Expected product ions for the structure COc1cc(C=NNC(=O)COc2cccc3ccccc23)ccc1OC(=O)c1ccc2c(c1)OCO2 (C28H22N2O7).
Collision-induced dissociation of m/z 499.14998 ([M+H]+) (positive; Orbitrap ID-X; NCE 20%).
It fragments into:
149.02309:999[C8H5O3+] 185.05949:120[C12H9O2+] 315.09737:501[C16H15N2O5+] 355.09140:65[C18H15N2O6+] 481.13863:205[C28H21N2O6+] 499.14860:230[C28H23N2O7+]
